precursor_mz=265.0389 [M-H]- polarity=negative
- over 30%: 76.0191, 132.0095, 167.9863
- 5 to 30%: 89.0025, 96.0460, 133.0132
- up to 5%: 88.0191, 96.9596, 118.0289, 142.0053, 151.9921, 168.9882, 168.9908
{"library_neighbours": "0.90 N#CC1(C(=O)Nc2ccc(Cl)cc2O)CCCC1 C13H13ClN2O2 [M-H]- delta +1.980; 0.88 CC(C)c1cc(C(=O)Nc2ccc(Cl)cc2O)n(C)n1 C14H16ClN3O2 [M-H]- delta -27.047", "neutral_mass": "266.0458", "candidate_formulas": "C12H11ClN2O3 (+1.3 ppm), C9H12ClFN2O4 (-3.0 ppm), C8H15ClF3O2P (+4.3 ppm), C10H15FO3S2 (+5.7 ppm), C13H6N4O3 (+8.2 ppm); 40 CHNOPSFCl formulas within 10 ppm", "formula": "C12H11ClN2O3", "smiles": "C(=O)(Nc1ccc(Cl)cc1O)c1oc(C)nc1C", "instrument": "Bruker timsTOF Pro 2", "collision_energy": "60 eV", "ccs": "160.0"}
